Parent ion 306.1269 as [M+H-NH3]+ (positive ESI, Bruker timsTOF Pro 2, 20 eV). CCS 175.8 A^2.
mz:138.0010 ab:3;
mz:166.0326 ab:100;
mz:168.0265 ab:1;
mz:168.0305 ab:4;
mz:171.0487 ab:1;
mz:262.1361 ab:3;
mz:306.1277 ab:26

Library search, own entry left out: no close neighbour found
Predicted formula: C15H22N4O2S
What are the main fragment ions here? 262.1361 C14H20N3S+, 166.0326 C8H8NOS+
Moieties: amide, urea, thioether, pyridine, piperidine
Compound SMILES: CCSc1ccc(C(=O)N2CCCCC2CNC(N)=O)cn1
